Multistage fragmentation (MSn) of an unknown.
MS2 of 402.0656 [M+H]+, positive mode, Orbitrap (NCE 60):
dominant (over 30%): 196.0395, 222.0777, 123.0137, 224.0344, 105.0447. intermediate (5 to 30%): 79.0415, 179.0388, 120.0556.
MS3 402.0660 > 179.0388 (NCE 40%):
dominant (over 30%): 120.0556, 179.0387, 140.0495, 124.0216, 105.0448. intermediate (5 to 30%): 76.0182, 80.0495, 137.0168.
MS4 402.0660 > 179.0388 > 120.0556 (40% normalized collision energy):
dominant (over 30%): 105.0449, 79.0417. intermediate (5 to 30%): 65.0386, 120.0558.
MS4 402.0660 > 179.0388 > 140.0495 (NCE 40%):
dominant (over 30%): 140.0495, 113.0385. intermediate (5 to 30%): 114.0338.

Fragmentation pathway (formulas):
C20H12N5O3S+ -(C13H5NO3)-> C7H7N4S+ -(CHNS)-> C6H6N3+
- Provide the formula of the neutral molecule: C20H11N5O3S
- Can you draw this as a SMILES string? N=C1C(=Cc2coc3ccccc3c2=O)C(=O)N=C2SC(c3ccncc3)=NN12
